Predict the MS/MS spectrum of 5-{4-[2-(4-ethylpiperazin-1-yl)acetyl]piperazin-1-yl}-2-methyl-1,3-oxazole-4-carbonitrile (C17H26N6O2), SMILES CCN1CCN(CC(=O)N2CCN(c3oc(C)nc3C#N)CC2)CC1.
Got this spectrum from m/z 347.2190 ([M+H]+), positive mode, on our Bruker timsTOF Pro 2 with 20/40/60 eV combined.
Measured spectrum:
70.0652 / 0.15; 84.0808 / 0.29; 98.0839 / 0.09; 112.0996 / 0.05; 127.1233 / 0.53; 347.2191 / 1.00
Ion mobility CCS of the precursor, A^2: 178.6
